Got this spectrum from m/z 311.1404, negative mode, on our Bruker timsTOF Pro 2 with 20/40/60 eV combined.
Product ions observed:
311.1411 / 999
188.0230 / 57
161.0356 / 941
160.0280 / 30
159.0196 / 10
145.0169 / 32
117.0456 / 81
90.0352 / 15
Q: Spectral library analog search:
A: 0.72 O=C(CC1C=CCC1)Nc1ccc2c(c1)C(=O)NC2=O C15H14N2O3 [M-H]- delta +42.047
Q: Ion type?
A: [M-H]-
Q: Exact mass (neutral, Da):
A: 312.1474
Q: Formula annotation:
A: C18H20N2O3
Q: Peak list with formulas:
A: 188.0230 C9H4N2O3-; 161.0356 C8H5N2O2-; 145.0169 C8H3NO2-; 117.0456 C7H5N2-
Q: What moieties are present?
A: amide; imide; benzene ring
Q: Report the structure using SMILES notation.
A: CC(C)=CC1C(C(=O)Nc2ccc3c(c2)C(=O)NC3=O)C1(C)C
